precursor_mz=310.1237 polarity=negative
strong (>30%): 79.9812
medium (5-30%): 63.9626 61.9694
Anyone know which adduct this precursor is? [M-H]-
Molecular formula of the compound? C14H21N3O3S
Which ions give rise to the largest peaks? 79.9812 H2NO2S-, 63.9626 O2S-, 61.9694 NOS-
Functional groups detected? amide; sulfonamide; benzene ring; piperidine
Suggested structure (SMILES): NS(=O)(=O)NCc1ccc(C(=O)N2CCCCC2C)cc1
Which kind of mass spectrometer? Bruker timsTOF Pro 2
Which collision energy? 40 eV
Collision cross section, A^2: 184.5
